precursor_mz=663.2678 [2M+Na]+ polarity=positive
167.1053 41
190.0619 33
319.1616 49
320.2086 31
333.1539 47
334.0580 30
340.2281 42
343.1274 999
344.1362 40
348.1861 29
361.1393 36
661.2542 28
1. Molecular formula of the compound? C17H16N6O
2. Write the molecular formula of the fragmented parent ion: C34H32N12NaO2+
3. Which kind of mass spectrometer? Bruker timsTOF Pro 2
4. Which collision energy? stepped 20/40/60 eV
5. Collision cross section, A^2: 247.8
